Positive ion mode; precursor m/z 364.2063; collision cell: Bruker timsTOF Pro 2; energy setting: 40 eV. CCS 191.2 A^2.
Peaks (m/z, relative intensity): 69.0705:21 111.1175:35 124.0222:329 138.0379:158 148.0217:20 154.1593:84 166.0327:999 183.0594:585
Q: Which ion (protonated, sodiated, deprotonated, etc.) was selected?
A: [M+H]+
Q: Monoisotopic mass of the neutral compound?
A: 363.1980
Q: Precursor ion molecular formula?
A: C19H30N3O2S+
Q: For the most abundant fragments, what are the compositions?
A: 183.0594 C8H11N2OS+; 166.0327 C8H8NOS+; 154.1593 C10H20N+; 138.0379 C7H8NS+; 124.0222 C6H6NS+
Q: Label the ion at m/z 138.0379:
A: C7H8NS+
Q: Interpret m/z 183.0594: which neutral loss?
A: C11H19NO
Q: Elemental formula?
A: C19H29N3O2S
Q: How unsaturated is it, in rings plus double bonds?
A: 7
Q: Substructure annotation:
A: amide, tertiary amine, thioether, benzene ring, long alkyl chain
Q: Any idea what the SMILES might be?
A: CN(CC(=O)Nc1ccccc1SCC(N)=O)C1CCCCCCC1
Q: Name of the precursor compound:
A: 2-[(2-{2-[cyclooctyl(methyl)amino]acetamido}phenyl)sulfanyl]acetamide
